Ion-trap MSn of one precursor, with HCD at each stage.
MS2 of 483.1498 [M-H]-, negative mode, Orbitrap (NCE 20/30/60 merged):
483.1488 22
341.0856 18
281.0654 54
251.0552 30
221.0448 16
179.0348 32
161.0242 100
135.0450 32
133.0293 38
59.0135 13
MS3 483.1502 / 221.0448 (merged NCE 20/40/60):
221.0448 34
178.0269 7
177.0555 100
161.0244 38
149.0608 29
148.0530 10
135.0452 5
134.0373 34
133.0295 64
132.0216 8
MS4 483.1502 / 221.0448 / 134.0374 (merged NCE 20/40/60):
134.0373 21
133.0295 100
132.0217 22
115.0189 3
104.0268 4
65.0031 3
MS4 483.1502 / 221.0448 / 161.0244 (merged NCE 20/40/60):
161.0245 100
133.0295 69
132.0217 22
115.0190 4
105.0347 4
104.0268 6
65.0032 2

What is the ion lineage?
C22H27O12-, minus C11H18O7 gives C11H9O5-, minus C3H3O3 gives C8H6O2-
C22H27O12-, minus C11H18O7 gives C11H9O5-, minus C2H4O2 gives C9H5O3-
From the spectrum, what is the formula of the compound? C22H28O12
Compound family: Phenylpropanoids and polyketides > Cinnamic acids and derivatives > Hydroxycinnamic acids and derivatives
SMILES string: CC(COC1OC(COC(=O)C=Cc2ccc(O)c(O)c2)C(O)C(O)C1O)C1(O)COC(=O)C1
